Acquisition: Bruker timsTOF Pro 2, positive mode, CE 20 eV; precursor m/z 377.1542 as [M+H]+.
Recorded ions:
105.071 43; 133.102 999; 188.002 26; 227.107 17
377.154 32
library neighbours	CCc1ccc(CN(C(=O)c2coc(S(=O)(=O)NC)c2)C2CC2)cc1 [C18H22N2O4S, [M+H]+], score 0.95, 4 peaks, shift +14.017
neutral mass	376.1457
formula	C19H24N2O4S
smiles	N(Cc1ccc(C(C)C)cc1)(C(=O)c1coc(S(=O)(=O)NC)c1)C1CC1
